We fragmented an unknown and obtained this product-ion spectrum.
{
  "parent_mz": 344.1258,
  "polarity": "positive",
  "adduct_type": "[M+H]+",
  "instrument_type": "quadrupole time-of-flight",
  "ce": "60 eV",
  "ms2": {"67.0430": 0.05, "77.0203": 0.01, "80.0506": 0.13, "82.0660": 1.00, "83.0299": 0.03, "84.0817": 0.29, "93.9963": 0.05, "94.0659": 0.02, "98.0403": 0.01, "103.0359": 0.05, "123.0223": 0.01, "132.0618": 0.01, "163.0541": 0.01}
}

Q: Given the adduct [M+H]+, what is the neutral mass? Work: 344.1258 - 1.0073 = 343.1185 Da.
Elemental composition C12H20F3N3O3S (+2.3 ppm, RDBE 3), picked from 68 formulas within 10 ppm.
Interpretation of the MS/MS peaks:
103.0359 C5H5F2+, loss of C7H16FN3O3S
93.9963 CH4NO2S+, loss of C11H17F3N2O
84.0817 C5H10N+, loss of C7H11F3N2O3S; tetrahydropyridinium (piperidine type)
82.0660 C5H8N+, loss of C7H13F3N2O3S
67.0430 C4H5N+, loss of C8H16F3N2O3S
Structural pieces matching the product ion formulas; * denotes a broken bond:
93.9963 *S(=O)(=O)NC
84.0817 *C1CCN(*)CC1
82.0660 *C1CCN(*)CC1
67.0430 *NC1(*)CCC1
Record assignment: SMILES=C1CCC1(NC(=O)C1CCN(S(=O)(=O)NC)CC1)C(F)(F)F; formula=C12H20F3N3O3S
